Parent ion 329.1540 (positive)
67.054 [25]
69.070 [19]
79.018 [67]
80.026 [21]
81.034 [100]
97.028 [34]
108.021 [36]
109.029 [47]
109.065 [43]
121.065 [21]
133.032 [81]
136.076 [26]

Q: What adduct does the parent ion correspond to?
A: [M+H]+
Q: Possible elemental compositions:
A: C11H23F2N4O3P (-2.6 ppm), C15H24N2O4S (+3.2 ppm), C21H19F3 (+8.6 ppm); 52 CHNOPSFCl formulas within 10 ppm
Q: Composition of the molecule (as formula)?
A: C15H24N2O4S
Q: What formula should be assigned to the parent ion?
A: C15H25N2O4S+
Q: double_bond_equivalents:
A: 5
Q: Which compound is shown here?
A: 5-[(diethylamino)methyl]-N-[(1,1-dioxo-1lambda6-thiolan-3-yl)methyl]furan-2-carboxamide
Q: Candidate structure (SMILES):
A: CCN(CC)Cc1ccc(C(=O)NCC2CCS(=O)(=O)C2)o1
Q: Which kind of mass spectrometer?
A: Bruker timsTOF Pro 2
Q: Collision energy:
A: 60 eV
Q: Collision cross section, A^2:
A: 170.9
